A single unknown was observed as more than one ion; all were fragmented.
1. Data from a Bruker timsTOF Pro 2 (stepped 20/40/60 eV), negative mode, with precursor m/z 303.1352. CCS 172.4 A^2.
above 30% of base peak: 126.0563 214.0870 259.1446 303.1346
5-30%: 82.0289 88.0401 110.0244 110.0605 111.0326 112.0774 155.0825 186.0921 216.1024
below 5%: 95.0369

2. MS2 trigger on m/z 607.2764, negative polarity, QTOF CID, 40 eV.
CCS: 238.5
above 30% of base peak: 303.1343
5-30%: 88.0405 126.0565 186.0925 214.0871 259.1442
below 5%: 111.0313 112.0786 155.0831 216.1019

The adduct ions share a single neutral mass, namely 304.1425 from 303.1352 as [M-H]-; 304.1418 from 607.2764 as [2M-H]-.
1. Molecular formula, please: C16H20N2O4
2. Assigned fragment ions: from the [M-H]- precursor, 259.1446 C15H19N2O2-, 214.0870 C13H12NO2-, 186.0921 C12H12NO-, 126.0563 C6H8NO2-, 111.0326 C5H5NO2-
3. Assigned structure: CN(CC(=O)O)C(=O)C1CC(=O)N(CCc2ccccc2)C1
